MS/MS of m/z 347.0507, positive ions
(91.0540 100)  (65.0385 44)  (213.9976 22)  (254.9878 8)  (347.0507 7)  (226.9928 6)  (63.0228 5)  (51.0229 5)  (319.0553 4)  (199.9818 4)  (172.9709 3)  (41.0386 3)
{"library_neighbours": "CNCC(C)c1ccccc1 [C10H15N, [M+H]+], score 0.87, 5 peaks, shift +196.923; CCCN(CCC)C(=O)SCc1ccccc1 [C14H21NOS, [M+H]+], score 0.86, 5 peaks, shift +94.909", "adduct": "[M+H]+", "formula": "C15H15BrN4O", "fragments": "254.9878 C8H8BrN4O+; 213.9976 C7H9BrN3+; 91.0540 C7H7+", "neutral_losses": "C7H8 (toluene) to 254.9878", "diagnostic_ions": "91.0540 = benzyl/tropylium", "rdbe": "10", "smiles": "O=C1CN(c2ncc(Br)cn2)CCN1Cc1ccccc1", "instrument": "Orbitrap ID-X, MSn scans merged into one pseudo-MS2", "collision_energy": "NCE 20/30/40/60 merged"}
